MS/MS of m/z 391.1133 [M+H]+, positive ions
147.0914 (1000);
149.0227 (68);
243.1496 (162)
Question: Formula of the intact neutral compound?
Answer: C19H22N2O3S2
Question: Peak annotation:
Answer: 243.1496 C15H19N2O+, 147.0914 C9H11N2+
Question: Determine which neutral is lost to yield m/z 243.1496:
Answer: C4H4O2S2
Question: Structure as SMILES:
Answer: O=C(Nc1ccc2c(c1)CCCN2S(=O)(=O)c1cccs1)C1CCCC1
Question: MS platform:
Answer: Orbitrap ID-X
Question: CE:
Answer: 30% (normalized)
